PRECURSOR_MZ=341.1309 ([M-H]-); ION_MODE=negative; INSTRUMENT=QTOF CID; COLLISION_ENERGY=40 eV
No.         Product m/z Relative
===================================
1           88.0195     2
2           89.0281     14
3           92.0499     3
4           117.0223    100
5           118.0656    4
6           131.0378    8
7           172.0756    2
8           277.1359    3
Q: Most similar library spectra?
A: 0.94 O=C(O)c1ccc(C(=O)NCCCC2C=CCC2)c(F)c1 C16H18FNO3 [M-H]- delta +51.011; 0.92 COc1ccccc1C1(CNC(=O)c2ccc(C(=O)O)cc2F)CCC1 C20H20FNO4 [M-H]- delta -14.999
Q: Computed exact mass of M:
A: 342.1380
Q: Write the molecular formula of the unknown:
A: C19H19FN2O3
Q: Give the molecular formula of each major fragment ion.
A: 131.0378 C8H5NO-, 118.0656 C8H8N-, 117.0223 C7H3NO-
Q: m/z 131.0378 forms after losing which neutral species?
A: C11H13FNO2
Q: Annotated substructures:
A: carboxylic acid; amide; aniline nitrogen; benzene ring; pyrrolidine; aryl fluoride
Q: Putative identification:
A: 3-fluoro-4-({[(2S)-1-phenylpyrrolidin-2-yl]methyl}carbamoyl)benzoic acid
Q: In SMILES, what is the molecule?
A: c1(N2CCCC2CNC(=O)c2ccc(C(=O)O)cc2F)ccccc1
